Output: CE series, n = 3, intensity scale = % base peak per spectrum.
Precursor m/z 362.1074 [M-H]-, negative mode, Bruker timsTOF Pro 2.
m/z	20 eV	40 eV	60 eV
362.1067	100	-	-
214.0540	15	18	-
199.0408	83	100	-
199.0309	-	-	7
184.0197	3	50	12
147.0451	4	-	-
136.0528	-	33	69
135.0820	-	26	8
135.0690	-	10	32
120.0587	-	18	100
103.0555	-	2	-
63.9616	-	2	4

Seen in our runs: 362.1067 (C18H20NO5S-) tops the low-energy scan, 120.0587 (C8H8O-) tops the high-energy scan.
FORMULA	C18H21NO5S
SMILES	COc1c(C)cc(S(=O)(=O)NC(Cc2ccccc2)C(=O)O)cc1C
